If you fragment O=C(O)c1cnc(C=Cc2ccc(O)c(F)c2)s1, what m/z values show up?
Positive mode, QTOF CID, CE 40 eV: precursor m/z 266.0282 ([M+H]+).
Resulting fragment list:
S (above 30% of base peak)	109.0450 [C7H6F+] 149.0400 173.0293 [C10H7NS+] 174.0380 181.0129 202.0327 222.0388 [C11H9FNOS+] 266.0284 [C12H9FNO3S+]
Collision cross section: 159.0
